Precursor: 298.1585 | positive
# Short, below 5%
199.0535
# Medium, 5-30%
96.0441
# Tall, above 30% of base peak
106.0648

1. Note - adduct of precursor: [M+H]+
2. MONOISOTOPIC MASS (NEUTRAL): 297.1511
3. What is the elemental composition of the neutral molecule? C14H23N3O2S
4. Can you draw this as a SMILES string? CC1CCN(S(=O)(=O)N(C)C(C)c2ccccn2)CC1
5. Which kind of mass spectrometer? Orbitrap ID-X
6. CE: NCE 60%
